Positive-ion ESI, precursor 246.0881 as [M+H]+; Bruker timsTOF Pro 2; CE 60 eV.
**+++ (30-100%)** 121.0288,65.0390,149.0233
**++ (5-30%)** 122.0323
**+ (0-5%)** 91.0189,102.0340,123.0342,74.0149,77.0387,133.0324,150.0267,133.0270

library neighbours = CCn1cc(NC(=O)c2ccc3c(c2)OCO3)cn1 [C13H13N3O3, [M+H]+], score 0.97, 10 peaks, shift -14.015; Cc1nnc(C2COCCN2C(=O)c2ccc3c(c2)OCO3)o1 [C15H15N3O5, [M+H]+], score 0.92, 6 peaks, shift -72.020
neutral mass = 245.0800
formula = C12H11N3O3
precursor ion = C12H12N3O3+
diagnostic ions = 77.0387 = phenyl
groups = amide, benzene ring, pyrazole
smiles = Cn1cc(NC(=O)c2ccc3c(c2)OCO3)cn1
